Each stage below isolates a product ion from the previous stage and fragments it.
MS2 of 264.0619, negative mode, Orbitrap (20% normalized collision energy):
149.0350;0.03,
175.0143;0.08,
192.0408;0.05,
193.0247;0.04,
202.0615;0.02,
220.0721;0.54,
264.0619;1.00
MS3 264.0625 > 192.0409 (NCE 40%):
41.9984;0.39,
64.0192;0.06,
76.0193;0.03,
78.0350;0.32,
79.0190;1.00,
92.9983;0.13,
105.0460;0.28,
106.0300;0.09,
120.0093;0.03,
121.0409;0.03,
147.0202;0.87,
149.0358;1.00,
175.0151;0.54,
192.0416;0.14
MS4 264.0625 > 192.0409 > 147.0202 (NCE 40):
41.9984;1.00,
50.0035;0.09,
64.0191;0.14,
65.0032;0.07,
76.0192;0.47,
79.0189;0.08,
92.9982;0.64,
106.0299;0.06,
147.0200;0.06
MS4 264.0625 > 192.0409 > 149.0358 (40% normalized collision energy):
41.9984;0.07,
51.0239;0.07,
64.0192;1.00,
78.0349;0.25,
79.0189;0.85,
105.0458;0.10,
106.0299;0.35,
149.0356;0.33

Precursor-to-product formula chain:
C11H10N3O5- -(C3H4O2)-> C8H6N3O3- -(CH3NO)-> C7H3N2O2-
C11H10N3O5- -(C3H4O2)-> C8H6N3O3- -(CHNO)-> C7H5N2O2-
Question: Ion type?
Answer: [M-H]-
Question: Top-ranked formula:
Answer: C11H11N3O5
Question: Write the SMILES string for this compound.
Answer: Cc1oc2nc[nH]c(=O)c2c1C(=O)NC(C)C(=O)O
